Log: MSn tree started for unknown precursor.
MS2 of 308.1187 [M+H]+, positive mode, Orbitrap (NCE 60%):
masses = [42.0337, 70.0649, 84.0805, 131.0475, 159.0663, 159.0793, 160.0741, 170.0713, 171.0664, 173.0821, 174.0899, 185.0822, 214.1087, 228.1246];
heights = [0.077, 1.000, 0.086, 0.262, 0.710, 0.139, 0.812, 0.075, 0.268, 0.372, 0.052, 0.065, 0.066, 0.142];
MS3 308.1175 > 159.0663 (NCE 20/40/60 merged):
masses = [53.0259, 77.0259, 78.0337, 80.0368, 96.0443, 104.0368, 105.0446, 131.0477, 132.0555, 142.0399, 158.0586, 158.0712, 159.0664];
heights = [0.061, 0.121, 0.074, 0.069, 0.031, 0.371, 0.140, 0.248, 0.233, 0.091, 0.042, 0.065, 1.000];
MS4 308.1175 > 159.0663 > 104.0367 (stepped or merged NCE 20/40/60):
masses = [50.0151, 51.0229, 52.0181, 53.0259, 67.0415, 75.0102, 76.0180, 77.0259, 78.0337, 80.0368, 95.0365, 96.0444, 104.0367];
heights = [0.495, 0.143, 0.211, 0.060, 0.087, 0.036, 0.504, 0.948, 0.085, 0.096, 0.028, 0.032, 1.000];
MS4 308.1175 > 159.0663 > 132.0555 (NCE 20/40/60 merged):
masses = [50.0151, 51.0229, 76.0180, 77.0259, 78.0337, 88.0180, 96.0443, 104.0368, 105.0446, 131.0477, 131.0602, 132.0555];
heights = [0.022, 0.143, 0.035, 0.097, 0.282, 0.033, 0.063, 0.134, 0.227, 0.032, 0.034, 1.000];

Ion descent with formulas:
C13H18N5O2S+ -(C5H11NO2S)-> C8H7N4+ -(CHN)-> C7H6N3+
1. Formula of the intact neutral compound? C13H17N5O2S
2. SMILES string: CN(C1CCN(c2ncnc3ncccc23)C1)S(C)(=O)=O
